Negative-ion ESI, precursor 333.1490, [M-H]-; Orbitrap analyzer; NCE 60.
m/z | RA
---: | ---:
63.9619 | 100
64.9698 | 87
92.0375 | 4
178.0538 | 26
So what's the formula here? C14H26N2O5S. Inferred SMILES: CC1(C)CCN(S(=O)(=O)N2CCOC(C)(C)C2)C(C(=O)O)C1.
